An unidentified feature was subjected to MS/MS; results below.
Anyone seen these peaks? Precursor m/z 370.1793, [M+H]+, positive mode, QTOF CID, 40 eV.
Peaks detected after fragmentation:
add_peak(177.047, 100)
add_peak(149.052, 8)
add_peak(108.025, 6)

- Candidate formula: C18H20FN7O
- Translate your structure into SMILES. Cc1nnnn1-c1ccc(C(=O)N2CCC(Cc3ncc[nH]3)CC2)c(F)c1
